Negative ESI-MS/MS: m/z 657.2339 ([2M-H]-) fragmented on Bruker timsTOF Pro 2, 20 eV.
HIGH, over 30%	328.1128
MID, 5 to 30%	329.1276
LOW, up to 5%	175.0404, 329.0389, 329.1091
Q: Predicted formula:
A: C17H19N3O2S
Q: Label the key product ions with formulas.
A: 328.1128 C17H18N3O2S-
